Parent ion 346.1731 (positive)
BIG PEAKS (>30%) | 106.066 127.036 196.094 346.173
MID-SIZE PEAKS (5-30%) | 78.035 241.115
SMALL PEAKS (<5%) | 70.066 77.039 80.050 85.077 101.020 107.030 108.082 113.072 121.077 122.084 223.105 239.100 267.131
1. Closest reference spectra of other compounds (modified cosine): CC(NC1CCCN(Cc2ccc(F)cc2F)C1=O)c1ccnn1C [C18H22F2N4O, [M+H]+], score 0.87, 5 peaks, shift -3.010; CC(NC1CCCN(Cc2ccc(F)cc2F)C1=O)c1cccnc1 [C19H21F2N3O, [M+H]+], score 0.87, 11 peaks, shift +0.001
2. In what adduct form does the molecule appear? [M+H]+
3. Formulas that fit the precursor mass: C19H21F2N3O (+1.6 ppm), C9H19F4N9O (+2.8 ppm), C18H26ClF2NO (-3.7 ppm), C19H24FN3S (-4.8 ppm), C18H29Cl2NO (+9.3 ppm); 45 CHNOPSFCl formulas within 10 ppm
4. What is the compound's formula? C19H21F2N3O
5. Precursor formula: C19H22F2N3O+
6. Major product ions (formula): 196.094 C11H12F2N+; 127.036 C7H5F2+; 106.066 C7H8N+
7. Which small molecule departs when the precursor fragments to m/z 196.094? C8H10N2O
8. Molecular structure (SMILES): CC(NC1CCCN(Cc2ccc(F)cc2F)C1=O)c1ccccn1
9. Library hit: 1-[(2,4-difluorophenyl)methyl]-3-{[1-(pyridin-2-yl)ethyl]amino}piperidin-2-one
10. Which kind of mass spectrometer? Bruker timsTOF Pro 2
11. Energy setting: stepped 20/40/60 eV
12. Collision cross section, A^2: 178.9
